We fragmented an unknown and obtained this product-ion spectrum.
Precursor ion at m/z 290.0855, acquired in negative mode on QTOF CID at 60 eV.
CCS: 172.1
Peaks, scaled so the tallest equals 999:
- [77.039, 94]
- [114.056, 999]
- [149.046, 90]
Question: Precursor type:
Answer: [M-H]-
Question: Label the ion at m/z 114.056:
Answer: C5H8NO2-
Question: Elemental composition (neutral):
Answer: C15H17NO3S
Question: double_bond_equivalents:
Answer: 8
Question: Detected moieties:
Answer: carboxylic acid; amide; thioether; benzene ring; pyrrolidine
Question: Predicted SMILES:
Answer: O=C(O)C1CCN(C(=O)C2SCCc3ccccc32)C1
